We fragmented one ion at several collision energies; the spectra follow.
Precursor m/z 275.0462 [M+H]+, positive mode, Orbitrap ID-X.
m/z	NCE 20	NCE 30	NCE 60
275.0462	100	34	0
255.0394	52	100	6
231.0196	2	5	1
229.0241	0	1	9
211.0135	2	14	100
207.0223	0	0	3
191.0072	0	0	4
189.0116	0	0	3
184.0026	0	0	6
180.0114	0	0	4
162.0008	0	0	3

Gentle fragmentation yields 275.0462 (C11H10F3N2OS+) as the main ion, while stronger fragmentation makes 211.0135 (C9H5F2N2S+) the main ion.
FRAGMENTS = 255.0394 C11H9F2N2OS+; 211.0135 C9H5F2N2S+
FORMULA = C11H9F3N2OS
NAME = 1-(4-(trifluoromethyl)benzo[d]thiazol-2-yl)azetidin-3-ol
SMILES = OC1CN(c2nc3c(C(F)(F)F)cccc3s2)C1
